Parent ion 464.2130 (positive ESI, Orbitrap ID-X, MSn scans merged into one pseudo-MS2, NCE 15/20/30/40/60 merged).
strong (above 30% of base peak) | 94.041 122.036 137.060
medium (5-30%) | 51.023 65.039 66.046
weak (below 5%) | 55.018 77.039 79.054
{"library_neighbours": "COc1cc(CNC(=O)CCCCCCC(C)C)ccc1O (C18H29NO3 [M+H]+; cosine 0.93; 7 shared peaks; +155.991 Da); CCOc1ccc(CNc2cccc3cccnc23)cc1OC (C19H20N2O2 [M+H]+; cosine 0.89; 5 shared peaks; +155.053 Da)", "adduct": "[M+NH4]+", "neutral_mass": "446.1788", "formula": "C20H30O11", "fragments": "137.060 C8H9O2+, 122.036 C7H6O2+, 94.041 C6H6O+, 66.046 C5H6+, 65.039 C5H5+, 51.023 C4H3+", "class": "Benzenoids / Benzene and substituted derivatives", "groups": "ester, alcohol, methoxy, glycoside, benzene ring", "smiles": "CCC(C)(O)C(O)C(=O)OCc1ccc(OC2OC(CO)C(O)C(O)C2O)c(OC)c1"}
